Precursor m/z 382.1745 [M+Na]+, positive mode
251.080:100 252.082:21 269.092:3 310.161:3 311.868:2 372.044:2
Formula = C19H25N3O4
Smiles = COC1CC(CO)N(C(=O)c2nn(-c3cccc(C(C)C)c3)cc2O)C1
Instrument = Bruker timsTOF Pro 2
Collision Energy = 40 eV
Ccs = 203.8
